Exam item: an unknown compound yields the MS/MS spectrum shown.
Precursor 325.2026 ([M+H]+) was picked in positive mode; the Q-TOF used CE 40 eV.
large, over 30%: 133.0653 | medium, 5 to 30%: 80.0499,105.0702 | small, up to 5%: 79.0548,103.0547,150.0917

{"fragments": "133.0653 C9H9O+; 105.0702 C8H9+; 79.0548 C6H7+", "formula": "C19H24N4O", "rdbe": "10", "smiles": "CCc1ccc(C(=O)N2CCc3nnn(C4CC(C)C4)c3C2)cc1", "name": "5-(4-ethylbenzoyl)-3-(3-methylcyclobutyl)-3H,4H,5H,6H,7H-[1,2,3]triazolo[4,5-c]pyridine"}
